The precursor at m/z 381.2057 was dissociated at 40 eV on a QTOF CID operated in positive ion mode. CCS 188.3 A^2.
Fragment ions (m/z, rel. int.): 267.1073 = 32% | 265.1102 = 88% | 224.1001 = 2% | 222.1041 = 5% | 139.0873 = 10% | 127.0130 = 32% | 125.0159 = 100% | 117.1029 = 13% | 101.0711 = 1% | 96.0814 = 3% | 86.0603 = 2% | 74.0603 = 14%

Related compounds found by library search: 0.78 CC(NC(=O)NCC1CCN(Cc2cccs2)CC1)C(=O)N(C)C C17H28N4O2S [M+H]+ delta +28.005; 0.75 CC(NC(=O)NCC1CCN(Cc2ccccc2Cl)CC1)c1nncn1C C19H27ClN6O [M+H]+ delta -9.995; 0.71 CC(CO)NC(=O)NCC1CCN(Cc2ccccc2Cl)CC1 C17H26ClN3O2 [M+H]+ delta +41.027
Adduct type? [M+H]+
What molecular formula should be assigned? C19H29ClN4O2
Write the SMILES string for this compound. CNC(=O)CCN(C)C(=O)NCC1CCN(Cc2ccccc2Cl)CC1
